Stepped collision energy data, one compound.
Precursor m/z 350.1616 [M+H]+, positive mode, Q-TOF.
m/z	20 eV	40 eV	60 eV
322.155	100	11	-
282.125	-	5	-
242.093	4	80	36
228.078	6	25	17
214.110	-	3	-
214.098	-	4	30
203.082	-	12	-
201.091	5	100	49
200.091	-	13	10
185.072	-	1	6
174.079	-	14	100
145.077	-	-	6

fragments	322.155 C19H20N3O2+, 242.093 C13H12N3O2+, 228.078 C12H10N3O2+, 214.098 C12H12N3O+
formula	C19H19N5O2
smiles	C#CCCC1(CCC(=O)Nc2ccc3nc4n(c(=O)c3c2)CCC4)N=N1
name	3-[3-(but-3-yn-1-yl)-3H-diazirin-3-yl]-N-{9-oxo-1H,2H,3H,9H-pyrrolo[2,1-b]quinazolin-7-yl}propanamide
